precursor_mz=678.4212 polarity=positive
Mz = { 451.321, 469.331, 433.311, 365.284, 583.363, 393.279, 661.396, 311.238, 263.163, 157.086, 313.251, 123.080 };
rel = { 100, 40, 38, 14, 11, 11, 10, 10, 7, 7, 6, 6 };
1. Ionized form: [M+NH4]+
2. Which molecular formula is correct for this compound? C37H56O10
3. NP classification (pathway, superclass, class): Terpenoids / Triterpenoids / Cycloartane triterpenoids
4. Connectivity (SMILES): C1(O)COC(OC2CCC34CC35CC(OC(C)=O)C3(C)C6C(C)CC7(OCC8(C)OC87)OC6CC3(C)C5CCC4C2(C)C)C(O)C1O
5. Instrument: Orbitrap ID-X
6. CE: NCE 15%
